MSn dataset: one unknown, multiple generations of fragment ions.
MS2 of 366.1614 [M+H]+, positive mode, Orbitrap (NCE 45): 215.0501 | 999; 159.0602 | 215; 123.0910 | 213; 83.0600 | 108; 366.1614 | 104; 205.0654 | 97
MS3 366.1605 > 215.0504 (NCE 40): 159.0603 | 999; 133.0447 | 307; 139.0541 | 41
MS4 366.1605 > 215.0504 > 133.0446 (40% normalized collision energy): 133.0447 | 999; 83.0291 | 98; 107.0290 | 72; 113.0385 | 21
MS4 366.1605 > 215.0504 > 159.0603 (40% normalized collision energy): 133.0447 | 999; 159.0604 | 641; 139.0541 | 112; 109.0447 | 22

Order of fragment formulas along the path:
C21H21FN3O2+ -(C8H13N3)-> C13H8FO2+ -(C2O2)-> C11H8F+
Formula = C21H20FN3O2
Name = 1-({1-[3-(4-fluorophenoxy)benzoyl]azetidin-3-yl}methyl)-2-methyl-1H-imidazole
Smiles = Cc1nccn1CC1CN(C(=O)c2cccc(Oc3ccc(F)cc3)c2)C1
